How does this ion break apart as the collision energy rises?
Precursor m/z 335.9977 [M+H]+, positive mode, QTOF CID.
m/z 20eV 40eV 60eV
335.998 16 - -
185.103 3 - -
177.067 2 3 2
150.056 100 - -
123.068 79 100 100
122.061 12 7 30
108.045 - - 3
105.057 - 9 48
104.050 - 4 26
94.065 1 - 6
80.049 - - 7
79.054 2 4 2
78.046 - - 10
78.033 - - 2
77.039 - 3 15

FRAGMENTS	123.068 C7H9NO+; 122.061 C7H8NO+; 105.057 C7H7N+; 104.050 C7H6N+
FORMULA	C13H10BrN3O3
SMILES	CCc1cc(-c2nc(-c3ccc(Br)o3)no2)cc(=O)[nH]1
